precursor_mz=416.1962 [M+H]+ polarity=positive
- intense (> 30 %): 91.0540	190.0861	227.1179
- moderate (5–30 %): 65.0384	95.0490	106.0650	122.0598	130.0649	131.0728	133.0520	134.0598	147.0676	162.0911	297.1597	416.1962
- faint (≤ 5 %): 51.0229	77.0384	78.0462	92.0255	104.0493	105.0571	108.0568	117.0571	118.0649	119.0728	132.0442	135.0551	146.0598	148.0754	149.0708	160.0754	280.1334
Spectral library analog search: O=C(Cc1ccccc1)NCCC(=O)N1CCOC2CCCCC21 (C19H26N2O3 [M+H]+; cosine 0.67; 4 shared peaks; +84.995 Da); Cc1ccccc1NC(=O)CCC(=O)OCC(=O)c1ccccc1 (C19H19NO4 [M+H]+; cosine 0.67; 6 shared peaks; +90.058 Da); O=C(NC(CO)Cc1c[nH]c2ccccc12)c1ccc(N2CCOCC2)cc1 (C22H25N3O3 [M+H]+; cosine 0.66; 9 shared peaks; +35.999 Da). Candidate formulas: C17H29N5O5S (0.0 ppm), C17H26F5N3O3 (-1.2 ppm), C25H25N3O3 (-1.6 ppm), C12H30ClN9O3S (+2.0 ppm), C15H26ClF4N7 (+3.6 ppm); 55 CHNOPSFCl formulas within 5 ppm. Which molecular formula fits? C25H25N3O3. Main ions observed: 227.1179 C14H15N2O+; 190.0861 C11H12NO2+; 134.0598 C8H8NO+; 122.0598 C7H8NO+; 91.0540 C7H7+. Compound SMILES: COc1ccc(N2CC(NC(=O)N(Cc3ccccc3)c3ccccc3)CC2=O)cc1. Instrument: Orbitrap ID-X, MSn scans merged into one pseudo-MS2. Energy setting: merged NCE 20/30/40/60.
